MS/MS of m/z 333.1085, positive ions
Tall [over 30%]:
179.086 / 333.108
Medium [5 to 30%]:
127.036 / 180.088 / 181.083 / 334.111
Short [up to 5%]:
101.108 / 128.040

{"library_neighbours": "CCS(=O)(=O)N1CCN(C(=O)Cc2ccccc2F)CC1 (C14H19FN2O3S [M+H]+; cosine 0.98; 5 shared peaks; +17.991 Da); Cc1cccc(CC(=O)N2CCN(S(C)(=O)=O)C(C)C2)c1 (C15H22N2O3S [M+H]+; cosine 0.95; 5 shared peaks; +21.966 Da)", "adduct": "[M+H]+", "formula": "C14H18F2N2O3S", "groups": "amide; sulfonamide; benzene ring; piperazine; aryl fluoride", "name": "2-(2,5-difluorophenyl)-1-[(3S)-4-methanesulfonyl-3-methylpiperazin-1-yl]ethan-1-one", "smiles": "CC1CN(C(=O)Cc2cc(F)ccc2F)CCN1S(C)(=O)=O", "instrument": "Bruker timsTOF Pro 2", "collision_energy": "20 eV", "ccs": "167.6"}
